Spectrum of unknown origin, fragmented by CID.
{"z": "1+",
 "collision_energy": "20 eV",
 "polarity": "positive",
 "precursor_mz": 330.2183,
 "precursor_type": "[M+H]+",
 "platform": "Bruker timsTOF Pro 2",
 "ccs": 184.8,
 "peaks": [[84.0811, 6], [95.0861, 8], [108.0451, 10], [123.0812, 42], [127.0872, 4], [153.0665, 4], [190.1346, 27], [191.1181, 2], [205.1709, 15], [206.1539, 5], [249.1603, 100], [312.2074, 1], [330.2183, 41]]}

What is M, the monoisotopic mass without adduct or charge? 329.2103. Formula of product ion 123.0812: C8H11O+. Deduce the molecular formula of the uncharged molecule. C19H27N3O2. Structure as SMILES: Cn1cccc1C(=O)NCC1CCCN1C(=O)C12CCCCC1C2.
